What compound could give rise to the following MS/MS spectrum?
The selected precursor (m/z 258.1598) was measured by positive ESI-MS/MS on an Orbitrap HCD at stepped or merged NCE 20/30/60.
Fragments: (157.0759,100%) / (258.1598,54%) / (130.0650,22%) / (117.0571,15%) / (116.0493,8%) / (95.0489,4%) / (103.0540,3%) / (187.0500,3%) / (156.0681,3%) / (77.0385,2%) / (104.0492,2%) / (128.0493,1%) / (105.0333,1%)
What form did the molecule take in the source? [M+H]+. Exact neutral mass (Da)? 257.1528. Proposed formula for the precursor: C15H20N3O+. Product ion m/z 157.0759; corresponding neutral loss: C5H11NO. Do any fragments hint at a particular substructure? 77.0385 = phenyl. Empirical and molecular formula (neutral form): C15H19N3O. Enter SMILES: N1(Cc2ccn(-c3ccccc3)n2)CCC(O)CC1.
